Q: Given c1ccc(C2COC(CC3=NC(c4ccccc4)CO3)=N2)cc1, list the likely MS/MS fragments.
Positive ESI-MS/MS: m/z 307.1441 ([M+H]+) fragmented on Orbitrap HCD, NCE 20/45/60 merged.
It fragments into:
{68.9968, 3%}
{93.0695, 3%} "C7H9+"
{103.0538, 11%} "C8H7+"
{120.0804, 100%} "C8H10N+"
{160.0754, 3%} "C10H10NO+"
{188.0704, 19%} "C11H10NO2+"
{307.1437, 90%} "C19H19N2O2+"
